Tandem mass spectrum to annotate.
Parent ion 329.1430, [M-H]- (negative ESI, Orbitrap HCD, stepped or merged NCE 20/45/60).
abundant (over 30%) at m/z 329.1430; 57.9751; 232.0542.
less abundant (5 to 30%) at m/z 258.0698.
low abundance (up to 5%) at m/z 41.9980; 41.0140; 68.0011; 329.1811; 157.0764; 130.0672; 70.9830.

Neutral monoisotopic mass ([M-H]-): 329.1430 + 1.0073 = 330.1503 Da
24 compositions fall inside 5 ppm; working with C17H22N4OS (-3.5 ppm; RDBE 9).
Formulas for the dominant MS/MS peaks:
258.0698 C13H12N3OS-, loss of pyrrolidine (C4H9N)
232.0542 C11H10N3OS-, loss of C6H11N
Portions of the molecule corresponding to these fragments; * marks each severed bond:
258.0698 *CCSc1nc(=O)c(Cc2ccccc2C)n[nH]1
232.0542 *Sc1nc(=O)c(Cc2ccccc2C)n[nH]1
The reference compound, Cc1ccccc1Cc1n[nH]c(SCCN2CCCC2)nc1=O, has the formula C17H22N4OS.
